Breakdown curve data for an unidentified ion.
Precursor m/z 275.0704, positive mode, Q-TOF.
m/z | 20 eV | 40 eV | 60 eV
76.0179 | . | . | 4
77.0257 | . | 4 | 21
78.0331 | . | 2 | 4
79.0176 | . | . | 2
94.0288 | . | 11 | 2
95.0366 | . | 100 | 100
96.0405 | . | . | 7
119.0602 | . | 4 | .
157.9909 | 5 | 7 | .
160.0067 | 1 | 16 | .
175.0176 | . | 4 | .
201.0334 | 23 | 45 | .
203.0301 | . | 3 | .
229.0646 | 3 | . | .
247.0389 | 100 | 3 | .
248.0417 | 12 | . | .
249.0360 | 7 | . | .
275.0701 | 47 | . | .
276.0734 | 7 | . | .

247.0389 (C8H11N2O5S+) dominates at low energy and 95.0366 (C5H5NO+) at high energy.
1. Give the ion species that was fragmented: [M+H]+
2. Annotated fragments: 247.0389 C8H11N2O5S+, 201.0334 C7H9N2O3S+, 160.0067 C5H6NO3S+, 95.0366 C5H5NO+, 94.0288 C5H4NO+, 77.0257 C5H3N+
3. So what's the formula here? C10H14N2O5S
4. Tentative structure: CCOc1ccc(S(=O)(=O)NC(C)C(=O)O)cn1
